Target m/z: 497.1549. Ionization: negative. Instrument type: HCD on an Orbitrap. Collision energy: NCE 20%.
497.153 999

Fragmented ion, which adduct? [M-H]-. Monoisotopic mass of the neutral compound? 498.1627. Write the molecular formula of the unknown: C24H21F3N6O3. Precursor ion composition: C24H20F3N6O3-.
